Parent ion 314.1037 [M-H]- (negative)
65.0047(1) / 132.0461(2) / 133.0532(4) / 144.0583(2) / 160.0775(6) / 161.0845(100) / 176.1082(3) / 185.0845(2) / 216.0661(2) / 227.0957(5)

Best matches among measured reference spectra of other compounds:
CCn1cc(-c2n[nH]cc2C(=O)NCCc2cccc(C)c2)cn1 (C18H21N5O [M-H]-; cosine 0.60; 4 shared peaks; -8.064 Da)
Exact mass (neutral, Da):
315.1107
Which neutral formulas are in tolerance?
C17H17NO5 (+1.0 ppm), C11H22ClNO7 (+7.9 ppm), C9H20Cl2FN7 (-10.0 ppm); 47 CHNOPSFCl formulas within 10 ppm
Assigned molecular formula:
C17H17NO5
Which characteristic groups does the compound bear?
carboxylic acid, amide, methoxy, benzene ring, furan
Structure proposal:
o1cc(C(=O)O)cc1C(=O)N1CCCCc2cc(OC)ccc21
Common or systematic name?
5-(7-methoxy-2,3,4,5-tetrahydro-1H-1-benzazepine-1-carbonyl)furan-3-carboxylic acid
Instrument:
Bruker timsTOF Pro 2
Energy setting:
40 eV
Collision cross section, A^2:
180.5
